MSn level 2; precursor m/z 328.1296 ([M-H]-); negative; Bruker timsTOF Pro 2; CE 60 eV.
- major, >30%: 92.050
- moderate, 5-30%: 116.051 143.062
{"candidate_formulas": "C12H20ClN7O2 (+0.5 ppm), C17H19N3O4 (-2.1 ppm), C10H19N9O2S (-4.1 ppm); 47 CHNOPSFCl formulas within 10 ppm", "formula": "C17H19N3O4", "groups": "carboxylic acid; amide; methoxy; benzene ring; pyrrolidine; pyrazole", "smiles": "COC1CN(C(=O)c2ccn(-c3ccccc3)n2)C(C)(C(=O)O)C1"}
